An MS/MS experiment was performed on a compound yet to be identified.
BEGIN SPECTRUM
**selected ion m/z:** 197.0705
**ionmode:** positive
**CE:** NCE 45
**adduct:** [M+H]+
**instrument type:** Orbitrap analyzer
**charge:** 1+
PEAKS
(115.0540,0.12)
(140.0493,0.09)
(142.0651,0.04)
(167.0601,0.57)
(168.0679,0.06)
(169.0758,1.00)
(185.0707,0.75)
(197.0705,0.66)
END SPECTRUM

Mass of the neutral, [M+H]+ basis: 197.0705 - 1.0073 = 196.0632 Da
Candidates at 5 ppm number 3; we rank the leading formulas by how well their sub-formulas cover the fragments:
C12H8N2O -2.2 ppm, 100%
C4H10ClFN6 -3.7 ppm, 33%
C7H8F4N2 +4.4 ppm, 0%
Flag: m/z 169.0758 has no C4H10ClFN6-derived formula; C12H8N2O gives C11H9N2+.
On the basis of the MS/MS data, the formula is C12H8N2O (-2.2 ppm; 10 rings and double bonds).
Fragment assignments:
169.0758 C11H9N2+, loss of carbon monoxide (CO)
168.0679 C11H8N2+, loss of CHO
167.0601 C11H7N2+, loss of formaldehyde (CH2O)
Identity: 9H-pyrido[3,4-b]indole-1-carbaldehyde, C12H8N2O, structure O=Cc1nccc2c1[nH]c1ccccc12.
Compound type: Alkaloids and derivatives > Harmala alkaloids
Note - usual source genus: Picrasma
